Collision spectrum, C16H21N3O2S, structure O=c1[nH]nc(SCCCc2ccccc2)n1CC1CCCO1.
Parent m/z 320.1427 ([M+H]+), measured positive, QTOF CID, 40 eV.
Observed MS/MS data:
91.0545	100	C7H7+
118.0073	36	C2H4N3OS+
236.0861	12	C11H14N3OS+
85.0655	10	C5H9O+
105.0700	8	C8H9+
67.0551	7	C5H7+
123.0265	7
131.0860	7
Collision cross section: 172.5
